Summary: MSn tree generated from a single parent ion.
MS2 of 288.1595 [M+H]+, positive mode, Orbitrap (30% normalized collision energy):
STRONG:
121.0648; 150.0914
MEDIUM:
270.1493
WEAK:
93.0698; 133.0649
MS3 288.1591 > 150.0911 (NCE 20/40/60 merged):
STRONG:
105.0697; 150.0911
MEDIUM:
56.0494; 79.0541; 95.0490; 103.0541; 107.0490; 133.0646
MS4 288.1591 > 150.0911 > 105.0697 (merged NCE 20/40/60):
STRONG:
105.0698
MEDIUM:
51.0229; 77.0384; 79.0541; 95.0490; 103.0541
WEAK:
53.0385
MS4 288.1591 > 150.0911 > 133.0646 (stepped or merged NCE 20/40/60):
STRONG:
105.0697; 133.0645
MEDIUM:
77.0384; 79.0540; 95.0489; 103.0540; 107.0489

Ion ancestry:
C17H22NO3+ -(C8H10O2)-> C9H12NO+ -(CH3NO)-> C8H9+
C17H22NO3+ -(C8H10O2)-> C9H12NO+ -(H3N)-> C9H9O+
FORMULA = C17H21NO3
CLASS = Benzene and substituted derivatives / Phenethylamines
SMILES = CC(NCCc1ccc(O)cc1)C(O)c1ccc(O)cc1
NAME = ritodrine
